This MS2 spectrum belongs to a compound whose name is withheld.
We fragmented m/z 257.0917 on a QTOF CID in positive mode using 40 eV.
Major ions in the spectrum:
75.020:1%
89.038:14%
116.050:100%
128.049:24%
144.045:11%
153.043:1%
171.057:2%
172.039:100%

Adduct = [M+H-NH3]+
Formula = C14H15N3O3
Smiles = NC(=O)CCCNC(=O)c1cc2ccccc2[nH]c1=O
